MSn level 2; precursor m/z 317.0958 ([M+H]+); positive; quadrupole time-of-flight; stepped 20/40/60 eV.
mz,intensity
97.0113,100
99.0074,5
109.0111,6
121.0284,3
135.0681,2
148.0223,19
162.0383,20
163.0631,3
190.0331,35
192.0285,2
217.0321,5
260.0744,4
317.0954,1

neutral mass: 316.0882
precursor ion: C16H17N2O3S+
fragments: 260.0744 C14H14NO2S+; 217.0321 C12H9O2S+; 97.0113 C5H5S+
formula: C16H16N2O3S
rdbe: 10
groups: amide, lactam, benzene ring, piperazine, thiophene
smiles: O=C1CN(C(=O)c2cccc(OCc3cccs3)c2)CCN1
